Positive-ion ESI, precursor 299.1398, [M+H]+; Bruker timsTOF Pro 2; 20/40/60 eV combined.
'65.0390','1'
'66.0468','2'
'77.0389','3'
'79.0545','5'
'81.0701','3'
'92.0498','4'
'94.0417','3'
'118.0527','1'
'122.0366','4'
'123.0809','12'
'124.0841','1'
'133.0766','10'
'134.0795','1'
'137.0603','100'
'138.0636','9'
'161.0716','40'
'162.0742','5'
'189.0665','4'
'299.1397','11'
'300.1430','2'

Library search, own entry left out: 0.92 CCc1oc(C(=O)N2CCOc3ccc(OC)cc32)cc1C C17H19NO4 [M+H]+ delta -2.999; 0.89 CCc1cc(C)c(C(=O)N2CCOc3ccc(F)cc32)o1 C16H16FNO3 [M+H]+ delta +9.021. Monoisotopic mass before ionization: 298.1317. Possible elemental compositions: C17H18N2O3 (+2.6 ppm), C15H23O4P (-2.9 ppm), C11H20F2N2O5 (-5.0 ppm); 33 CHNOPSFCl formulas within 10 ppm. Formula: C17H18N2O3. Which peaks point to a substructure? 77.0389 = phenyl. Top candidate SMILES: CCc1cc(C)c(C(=O)N2CC(=O)N(C)c3ccccc32)o1. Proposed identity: 4-(5-ethyl-3-methylfuran-2-carbonyl)-1-methyl-1,2,3,4-tetrahydroquinoxalin-2-one.
